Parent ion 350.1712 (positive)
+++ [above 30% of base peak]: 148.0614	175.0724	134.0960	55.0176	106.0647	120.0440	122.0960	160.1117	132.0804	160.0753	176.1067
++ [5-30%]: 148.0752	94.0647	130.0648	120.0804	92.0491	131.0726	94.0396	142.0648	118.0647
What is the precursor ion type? [M+H]+. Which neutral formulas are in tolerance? C15H25F2N3O2S (+1.1 ppm), C12H26F3N3O3S (-2.2 ppm), C12H24ClN7O3 (+2.9 ppm), C18H19N7O (-3.4 ppm), C15H28NO6P (-4.3 ppm); 27 CHNOPSFCl formulas within 5 ppm. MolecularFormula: C18H19N7O. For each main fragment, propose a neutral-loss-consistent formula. 175.0724 C7H7N6+, 160.1117 C11H14N+, 148.0614 C6H6N5+, 134.0960 C9H12N+, 122.0960 C8H12N+, 120.0440 C7H6NO+, 106.0647 C7H8N+, 55.0176 C3H3O+. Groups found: amide; benzene ring; pyrimidine. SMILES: CCN(C(=O)C1CN(c2cc(-n3cncn3)ncn2)C1)c1ccccc1. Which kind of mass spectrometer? Orbitrap ID-X. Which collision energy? 60% (normalized).
